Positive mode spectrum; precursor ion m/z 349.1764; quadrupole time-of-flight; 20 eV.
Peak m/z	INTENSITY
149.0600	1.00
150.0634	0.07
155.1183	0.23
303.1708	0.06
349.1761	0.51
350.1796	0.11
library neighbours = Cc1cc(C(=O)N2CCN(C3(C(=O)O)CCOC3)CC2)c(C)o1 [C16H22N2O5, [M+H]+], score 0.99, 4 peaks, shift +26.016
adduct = [M+H]+
candidate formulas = C18H24N2O5 (+1.7 ppm), C16H29FN2OS2 (-4.1 ppm), C18H33ClS2 (-6.0 ppm), C15H25F5O3 (-9.4 ppm); 54 CHNOPSFCl formulas within 10 ppm
formula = C18H24N2O5
fragments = 303.1708 C17H23N2O3+, 155.1183 C8H15N2O+, 149.0600 C9H9O2+
groups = carboxylic acid; amide; methoxy; tertiary amine; benzene ring; piperazine
smiles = COCc1ccc(C(=O)N2CCN(C3(C(=O)O)CCOC3)CC2)cc1
